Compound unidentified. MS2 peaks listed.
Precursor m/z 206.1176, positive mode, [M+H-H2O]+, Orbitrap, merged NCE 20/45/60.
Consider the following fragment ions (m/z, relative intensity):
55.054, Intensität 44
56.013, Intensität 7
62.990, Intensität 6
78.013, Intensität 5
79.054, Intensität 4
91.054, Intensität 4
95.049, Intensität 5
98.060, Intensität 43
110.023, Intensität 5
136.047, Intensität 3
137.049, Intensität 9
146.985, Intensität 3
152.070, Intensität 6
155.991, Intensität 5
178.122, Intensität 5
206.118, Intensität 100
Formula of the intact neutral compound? C12H17NO3
What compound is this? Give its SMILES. O=C(O)C1CC=CCC1C(=O)N1CCCC1
